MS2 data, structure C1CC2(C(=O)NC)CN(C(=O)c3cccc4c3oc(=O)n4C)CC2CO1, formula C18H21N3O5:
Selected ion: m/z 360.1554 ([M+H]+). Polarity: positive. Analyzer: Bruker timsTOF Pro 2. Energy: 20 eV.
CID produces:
126.0926 10 "C7H12NO+"
167.1187 100 "C9H15N2O+"
176.0347 25 "C9H6NO3+"
301.1194 15 "C16H17N2O4+"
360.1559 75 "C18H22N3O5+"
